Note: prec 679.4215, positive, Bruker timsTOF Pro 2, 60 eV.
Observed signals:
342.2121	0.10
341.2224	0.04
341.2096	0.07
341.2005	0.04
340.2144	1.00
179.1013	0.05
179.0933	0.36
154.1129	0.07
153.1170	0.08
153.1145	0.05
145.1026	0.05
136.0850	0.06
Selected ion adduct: [2M+H]+
Proposed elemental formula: C19H25N5O
Index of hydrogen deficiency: 10
What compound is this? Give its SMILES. Cc1nc2n(n1)CC(NC(=O)NCC1(C)Cc3ccccc3C1)CC2
